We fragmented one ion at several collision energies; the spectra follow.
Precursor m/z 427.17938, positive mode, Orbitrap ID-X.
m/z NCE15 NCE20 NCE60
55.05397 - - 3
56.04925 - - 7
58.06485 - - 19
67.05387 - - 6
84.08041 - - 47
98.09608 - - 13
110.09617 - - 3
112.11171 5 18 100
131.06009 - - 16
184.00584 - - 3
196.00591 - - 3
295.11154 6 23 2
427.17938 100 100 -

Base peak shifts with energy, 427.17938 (C22H27N4O3S+) first, then 112.11171 (C7H14N+) at the top of the ramp.
- Which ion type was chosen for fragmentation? [M+H]+
- Which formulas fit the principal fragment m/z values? 131.06009 C8H7N2+, 112.11171 C7H14N+, 98.09608 C6H12N+, 84.08041 C5H10N+, 58.06485 C3H8N+
- From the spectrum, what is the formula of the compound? C22H26N4O3S
- Name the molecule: N-[(1-ETHYLPYRROLIDIN-2-YL)METHYL]-2-[3-(4-METHYLPHENYL)-1,2,4-OXADIAZOL-5-YL]BENZENE-1-SULFONAMIDE
- Please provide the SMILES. CCN1CCCC1CNS(=O)(=O)c1ccccc1-c1nc(-c2ccc(C)cc2)no1
